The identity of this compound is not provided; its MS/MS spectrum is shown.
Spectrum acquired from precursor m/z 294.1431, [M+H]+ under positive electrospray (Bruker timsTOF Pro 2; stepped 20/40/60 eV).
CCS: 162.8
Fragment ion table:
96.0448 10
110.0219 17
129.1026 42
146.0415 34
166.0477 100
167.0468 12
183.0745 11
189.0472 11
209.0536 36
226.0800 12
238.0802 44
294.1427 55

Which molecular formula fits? C12H18F3N3O2
Give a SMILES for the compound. CC(C)=CCNC(=O)NC1CC(=O)N(CC(F)(F)F)C1
